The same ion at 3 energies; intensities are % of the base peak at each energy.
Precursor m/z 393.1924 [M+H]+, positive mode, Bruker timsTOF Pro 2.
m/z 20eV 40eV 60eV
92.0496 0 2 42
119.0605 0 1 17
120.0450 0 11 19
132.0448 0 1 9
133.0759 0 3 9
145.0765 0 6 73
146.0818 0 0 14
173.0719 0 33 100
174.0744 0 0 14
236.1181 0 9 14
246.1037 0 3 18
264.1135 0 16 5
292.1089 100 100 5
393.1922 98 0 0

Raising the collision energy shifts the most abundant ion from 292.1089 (C17H14N3O2+) to 173.0719 (C10H9N2O+).
{"fragments": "292.1089 C17H14N3O2+, 264.1135 C16H14N3O+, 246.1037 C16H12N3+, 236.1181 C15H14N3+, 173.0719 C10H9N2O+, 145.0765 C9H9N2+, 120.0450 C7H6NO+, 119.0605 C7H7N2+", "formula": "C22H24N4O3", "smiles": "Cc1cccn2c(=O)cc(CNc3ccccc3C(=O)NCC3CCCO3)nc12"}
